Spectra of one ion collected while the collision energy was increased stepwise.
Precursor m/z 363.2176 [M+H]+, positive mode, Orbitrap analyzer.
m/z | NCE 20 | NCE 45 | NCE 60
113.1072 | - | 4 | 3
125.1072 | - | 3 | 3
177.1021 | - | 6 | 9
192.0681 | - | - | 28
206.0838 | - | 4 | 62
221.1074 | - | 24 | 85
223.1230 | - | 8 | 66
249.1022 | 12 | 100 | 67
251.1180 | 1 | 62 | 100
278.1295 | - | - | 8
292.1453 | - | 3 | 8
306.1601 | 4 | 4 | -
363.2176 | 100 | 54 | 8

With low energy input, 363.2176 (C22H27N4O+) is the prominent product ion; with high energy input, 251.1180 (C16H15N2O+) is.
1. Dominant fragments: 251.1180 C16H15N2O+, 249.1022 C16H13N2O+, 223.1230 C15H15N2+, 221.1074 C15H13N2+, 206.0838 C14H10N2+, 192.0681 C13H8N2+
2. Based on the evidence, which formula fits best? C22H26N4O
3. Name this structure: 1-[2-(4-ETHYLPHENYL)IMIDAZO[1,2-A]PYRIDINE-6-CARBONYL]-4-METHYL-1,4-DIAZEPANE
4. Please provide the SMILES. CCc1ccc(-c2cn3cc(C(=O)N4CCCN(C)CC4)ccc3n2)cc1
